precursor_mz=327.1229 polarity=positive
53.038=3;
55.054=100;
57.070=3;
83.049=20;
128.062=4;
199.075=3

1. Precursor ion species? [M+H-H2O]+
2. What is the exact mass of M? 344.1260
3. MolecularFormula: C19H20O6
4. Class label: Phenylpropanoids and polyketides > Coumarins and derivatives > Pyranocoumarins
5. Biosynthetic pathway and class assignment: Shikimates and Phenylpropanoids; Coumarins; Pyranocoumarins
6. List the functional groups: ester; alcohol; benzene ring
7. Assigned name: Qianhucoumarin A
8. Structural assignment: CC=C(C)C(=O)OC1c2c(ccc3ccc(=O)oc23)OC(C)(C)C1O
9. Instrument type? Orbitrap ID-X
10. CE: 60% (normalized)
